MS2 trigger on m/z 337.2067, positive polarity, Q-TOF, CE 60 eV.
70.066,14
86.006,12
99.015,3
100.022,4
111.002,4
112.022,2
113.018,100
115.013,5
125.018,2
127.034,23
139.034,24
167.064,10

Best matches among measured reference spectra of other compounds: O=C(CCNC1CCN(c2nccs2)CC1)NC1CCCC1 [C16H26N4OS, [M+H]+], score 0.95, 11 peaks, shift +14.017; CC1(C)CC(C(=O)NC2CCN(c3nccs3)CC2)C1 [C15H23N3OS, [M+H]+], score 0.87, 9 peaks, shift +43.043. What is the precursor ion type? [M+H]+. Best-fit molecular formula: C17H28N4OS. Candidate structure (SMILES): N(C(=O)CCNC1CCN(c2nccs2)CC1)C1CCCCC1.
